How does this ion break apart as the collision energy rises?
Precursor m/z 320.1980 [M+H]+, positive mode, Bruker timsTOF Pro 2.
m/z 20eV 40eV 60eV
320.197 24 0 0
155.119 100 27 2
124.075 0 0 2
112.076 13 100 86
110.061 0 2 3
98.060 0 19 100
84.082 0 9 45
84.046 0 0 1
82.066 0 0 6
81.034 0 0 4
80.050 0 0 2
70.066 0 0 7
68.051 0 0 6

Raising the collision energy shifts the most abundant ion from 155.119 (C8H15N2O+) to 98.060 (C5H8NO+).
Assigned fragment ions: 155.119 C8H15N2O+, 112.076 C6H10NO+, 98.060 C5H8NO+, 84.082 C5H10N+
Q: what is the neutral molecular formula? C17H25N3O3
SMILES: COc1cccc(NC(=O)CCN(C)C2CCC(=O)N(C)C2)c1
Compound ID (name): N-(3-methoxyphenyl)-3-[methyl(1-methyl-6-oxopiperidin-3-yl)amino]propanamide
